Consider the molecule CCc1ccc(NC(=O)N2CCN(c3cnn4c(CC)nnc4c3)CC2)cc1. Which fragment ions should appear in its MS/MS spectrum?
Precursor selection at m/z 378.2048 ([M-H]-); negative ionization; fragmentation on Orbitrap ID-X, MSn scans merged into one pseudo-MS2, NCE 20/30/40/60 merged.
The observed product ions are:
dominant, above 30% of base peak | 65.0144, 77.0145, 134.0598, 204.1252
intermediate, 5-30% | 50.0035, 119.0363, 135.0676, 231.1360
